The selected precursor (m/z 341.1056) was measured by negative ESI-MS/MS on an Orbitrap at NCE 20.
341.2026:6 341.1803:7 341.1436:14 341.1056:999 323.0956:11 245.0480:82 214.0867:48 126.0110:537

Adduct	[M-H]-
Formula	C19H19ClN2O2
Smiles	O=C(Nc1ccc(Cl)cc1)c1ccccc1NC(=O)C1CCCC1
Name	N-(4-chlorophenyl)-2-[(cyclopentylcarbonyl)amino]benzamide
